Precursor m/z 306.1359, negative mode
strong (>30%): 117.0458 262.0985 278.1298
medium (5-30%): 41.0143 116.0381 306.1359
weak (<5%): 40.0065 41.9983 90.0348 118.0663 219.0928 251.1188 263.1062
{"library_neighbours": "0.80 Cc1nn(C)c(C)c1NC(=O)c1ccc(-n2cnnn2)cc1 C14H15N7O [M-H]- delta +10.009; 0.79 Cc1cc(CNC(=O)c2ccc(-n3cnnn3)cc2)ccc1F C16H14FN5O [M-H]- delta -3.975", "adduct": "[M-H]-", "candidate_formulas": "C17H17N5O (-0.4 ppm), C14H26FNOS2 (-2.6 ppm), C16H21NO5 (+3.9 ppm); 12 CHNOPSFCl formulas within 5 ppm", "formula": "C17H17N5O", "groups": "amide; benzene ring", "smiles": "CC(C)c1ccc(NC(=O)c2cccc(-n3cnnn3)c2)cc1", "instrument": "Orbitrap ID-X, MSn scans merged into one pseudo-MS2", "collision_energy": "NCE 20/30/40/60 merged"}
